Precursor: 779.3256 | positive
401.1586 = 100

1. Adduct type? [2M+Na]+
2. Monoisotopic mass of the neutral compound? 378.1692
3. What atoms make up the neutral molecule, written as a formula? C21H22N4O3
4. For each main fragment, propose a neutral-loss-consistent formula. 401.1586 C21H22N4NaO3+
5. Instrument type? Bruker timsTOF Pro 2
6. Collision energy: 40 eV
7. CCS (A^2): 278.6
